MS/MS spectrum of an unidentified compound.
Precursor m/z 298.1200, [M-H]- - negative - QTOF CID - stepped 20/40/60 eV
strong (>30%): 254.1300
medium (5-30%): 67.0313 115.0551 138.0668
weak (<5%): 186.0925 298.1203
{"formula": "C16H17N3O3", "name": "3-[3-(1H-pyrazol-1-yl)propanamido]-2,3-dihydro-1H-indene-1-carboxylic acid", "smiles": "O=C(CCn1cccn1)NC1CC(C(=O)O)c2ccccc21"}
